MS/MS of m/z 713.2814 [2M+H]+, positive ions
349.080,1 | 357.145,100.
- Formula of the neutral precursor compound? C19H20N2O5
- Annotate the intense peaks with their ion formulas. 357.145 C19H21N2O5+
- Instrument: Bruker timsTOF Pro 2
- Which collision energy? 20 eV
- Collision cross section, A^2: 250.4
